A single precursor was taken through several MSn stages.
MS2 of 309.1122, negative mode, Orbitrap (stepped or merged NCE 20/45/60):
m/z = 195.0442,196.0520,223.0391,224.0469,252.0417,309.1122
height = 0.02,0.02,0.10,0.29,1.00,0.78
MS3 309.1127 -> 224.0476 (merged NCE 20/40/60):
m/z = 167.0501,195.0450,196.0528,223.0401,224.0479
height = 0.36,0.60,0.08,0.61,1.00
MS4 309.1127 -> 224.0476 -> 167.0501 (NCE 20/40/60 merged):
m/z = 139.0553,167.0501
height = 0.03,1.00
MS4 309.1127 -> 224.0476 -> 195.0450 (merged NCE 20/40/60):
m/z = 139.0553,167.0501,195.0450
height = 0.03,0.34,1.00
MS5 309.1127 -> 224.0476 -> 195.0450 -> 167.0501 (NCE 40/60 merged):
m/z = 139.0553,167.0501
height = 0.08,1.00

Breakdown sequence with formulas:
C19H17O4- -(C5H9O)-> C14H8O3- -(CHO)-> C13H7O2- -(CO)-> C12H7O-
{"adduct": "[M-H]-", "formula": "C19H18O4", "smiles": "CCCCOc1ccc(-c2cc3ccc(O)cc3oc2=O)cc1"}
